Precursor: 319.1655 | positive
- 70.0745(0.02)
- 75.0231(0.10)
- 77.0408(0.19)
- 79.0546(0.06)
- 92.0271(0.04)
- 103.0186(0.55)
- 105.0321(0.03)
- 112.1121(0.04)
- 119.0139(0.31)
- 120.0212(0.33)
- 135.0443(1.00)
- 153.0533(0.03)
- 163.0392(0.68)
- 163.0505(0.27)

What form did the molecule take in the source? [M+H]+
Candidate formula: C17H22N2O4
Elucidated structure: COC(=O)c1ccc(C(=O)NC(C)C(=O)NC2CCCC2)cc1
Which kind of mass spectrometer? Bruker timsTOF Pro 2
Energy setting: 60 eV
CCS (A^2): 268.7
